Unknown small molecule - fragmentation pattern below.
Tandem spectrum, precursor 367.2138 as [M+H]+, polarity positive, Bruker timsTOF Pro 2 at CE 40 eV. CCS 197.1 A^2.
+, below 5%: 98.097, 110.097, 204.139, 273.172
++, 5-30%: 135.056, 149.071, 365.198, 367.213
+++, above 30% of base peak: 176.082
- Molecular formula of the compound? C21H26N4O2
- Please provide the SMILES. Cc1oc2nc(CN3CCC(COc4ccccc4)CC3)nc(N)c2c1C
